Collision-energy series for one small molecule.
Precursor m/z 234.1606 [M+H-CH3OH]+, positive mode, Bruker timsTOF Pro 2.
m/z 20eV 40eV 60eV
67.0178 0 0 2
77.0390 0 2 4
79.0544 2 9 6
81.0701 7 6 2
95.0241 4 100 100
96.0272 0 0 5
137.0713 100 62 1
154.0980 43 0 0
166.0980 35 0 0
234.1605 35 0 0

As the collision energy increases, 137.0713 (C7H9N2O+) gives way to 95.0241 (C4H3N2O+) as the dominant ion.
{"fragments": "166.0980 C8H12N3O+; 154.0980 C7H12N3O+; 137.0713 C7H9N2O+; 95.0241 C4H3N2O+", "formula": "C14H23N3O2", "smiles": "COC1(CCNC(=O)c2ccn(C(C)C)n2)CCC1", "name": "N-[2-(1-methoxycyclobutyl)ethyl]-1-(propan-2-yl)-1H-pyrazole-3-carboxamide"}
